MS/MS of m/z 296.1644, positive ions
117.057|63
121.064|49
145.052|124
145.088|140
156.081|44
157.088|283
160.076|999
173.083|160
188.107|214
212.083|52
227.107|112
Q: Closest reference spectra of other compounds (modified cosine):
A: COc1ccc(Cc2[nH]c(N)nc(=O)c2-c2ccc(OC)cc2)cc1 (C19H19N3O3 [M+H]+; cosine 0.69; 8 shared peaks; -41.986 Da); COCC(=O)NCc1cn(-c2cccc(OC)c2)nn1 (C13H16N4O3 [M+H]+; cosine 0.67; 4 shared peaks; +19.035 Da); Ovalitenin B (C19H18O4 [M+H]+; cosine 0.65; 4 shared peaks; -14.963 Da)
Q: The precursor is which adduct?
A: [M+H-H2O]+
Q: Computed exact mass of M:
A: 313.1678
Q: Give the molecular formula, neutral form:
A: C19H23NO3
Q: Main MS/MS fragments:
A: 188.107 C12H14NO+; 160.076 C10H10NO+; 157.088 C11H11N+
Q: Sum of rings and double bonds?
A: 9
Q: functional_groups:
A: alcohol, methoxy, secondary amine, benzene ring, pyrrolidine
Q: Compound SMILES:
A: O(C)c1ccc(C(O)(c2ccc(OC)cc2)C2CCCN2)cc1
Q: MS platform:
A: Orbitrap ID-X
Q: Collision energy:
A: NCE 60
